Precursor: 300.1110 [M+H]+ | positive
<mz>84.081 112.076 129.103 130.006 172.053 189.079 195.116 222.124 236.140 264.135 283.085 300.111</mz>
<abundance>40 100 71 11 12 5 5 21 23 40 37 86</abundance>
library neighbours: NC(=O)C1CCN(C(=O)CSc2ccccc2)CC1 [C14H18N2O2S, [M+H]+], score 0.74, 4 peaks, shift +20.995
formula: C13H18ClN3O3
groups: amide, pyrrolidine, aryl chloride
smiles: Cc1noc(Cl)c1CCC(=O)N1CC(C)C(C(N)=O)C1
name: (3S,4S)-1-[3-(5-chloro-3-methyl-1,2-oxazol-4-yl)propanoyl]-4-methylpyrrolidine-3-carboxamide
instrument: Bruker timsTOF Pro 2
collision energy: 20 eV
ccs: 163.5
